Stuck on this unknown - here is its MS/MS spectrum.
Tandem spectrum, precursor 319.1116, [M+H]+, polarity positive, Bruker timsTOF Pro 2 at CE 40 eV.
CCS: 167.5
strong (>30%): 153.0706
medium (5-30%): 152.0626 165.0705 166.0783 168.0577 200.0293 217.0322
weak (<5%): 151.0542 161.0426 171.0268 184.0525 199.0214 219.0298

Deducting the [M+H]+ adduct from the precursor gives 319.1116 - 1.0073 = 318.1043 Da.
64 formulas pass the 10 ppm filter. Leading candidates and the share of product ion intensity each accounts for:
C14H12F2N6O +0.8 ppm, 96%
C16H18N2O3S +1.6 ppm, 99%
C11H13F3N6O2 -2.8 ppm, 88%
C10H19N6O2PS +4.8 ppm, 99%
C13H16F2N2O5 +5.0 ppm, 91%
Fragment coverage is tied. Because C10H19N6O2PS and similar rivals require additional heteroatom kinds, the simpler C16H18N2O3S is chosen (+1.6 ppm; RDBE 9).
Peak-by-peak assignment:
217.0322 C12H9O2S+, loss of C4H10N2O
200.0293 C12H8OS+, loss of C4H11N2O2
199.0214 C12H7OS+, loss of C4H12N2O2
171.0268 C11H7S+, loss of C5H12N2O3
153.0706 C12H9+, loss of C4H10N2O3S
152.0626 C12H8+, loss of C4H11N2O3S
151.0542 C12H7+, loss of C4H12N2O3S
Substructure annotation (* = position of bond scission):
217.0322 *S(=O)(=O)c1ccccc1-c1ccccc1
153.0706 *c1ccccc1-c1ccccc1
152.0626 *c1ccccc1-c1ccccc1
151.0542 *c1ccccc1-c1ccccc1
Annotation: CNC(=O)CN(C)S(=O)(=O)c1ccccc1-c1ccccc1, C16H18N2O3S
